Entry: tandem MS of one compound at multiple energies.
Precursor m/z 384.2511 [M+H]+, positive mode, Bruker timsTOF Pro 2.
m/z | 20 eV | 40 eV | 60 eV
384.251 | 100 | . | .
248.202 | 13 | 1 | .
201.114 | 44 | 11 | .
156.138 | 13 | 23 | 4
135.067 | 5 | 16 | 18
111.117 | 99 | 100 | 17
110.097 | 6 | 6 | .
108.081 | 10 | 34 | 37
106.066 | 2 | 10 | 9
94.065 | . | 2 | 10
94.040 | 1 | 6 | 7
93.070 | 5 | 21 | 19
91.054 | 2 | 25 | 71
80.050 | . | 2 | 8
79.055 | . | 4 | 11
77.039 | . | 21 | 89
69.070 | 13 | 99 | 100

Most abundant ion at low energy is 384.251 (C20H30N7O+); at high energy it is 69.070 (C5H9+).
1. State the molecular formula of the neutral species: C20H29N7O
2. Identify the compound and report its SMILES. CC1(C(=O)NC2CC3(C2)CC(Nc2ccc4nnnn4n2)C3)CCCCCC1
